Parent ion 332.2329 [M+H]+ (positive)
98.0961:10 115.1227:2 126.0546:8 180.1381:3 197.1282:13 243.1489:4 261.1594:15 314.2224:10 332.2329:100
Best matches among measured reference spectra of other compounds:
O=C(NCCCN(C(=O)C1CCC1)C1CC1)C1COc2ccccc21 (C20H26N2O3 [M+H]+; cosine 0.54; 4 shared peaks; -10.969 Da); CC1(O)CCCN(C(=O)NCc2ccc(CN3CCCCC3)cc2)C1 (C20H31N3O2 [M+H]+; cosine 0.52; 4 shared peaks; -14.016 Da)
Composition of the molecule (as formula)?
C19H29N3O2
Ring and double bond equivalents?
7
Which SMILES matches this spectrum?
C1CCCN1CCNC(=O)CCC(=O)Nc1ccc(C(C)C)cc1
MS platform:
Orbitrap ID-X
Collision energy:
NCE 20
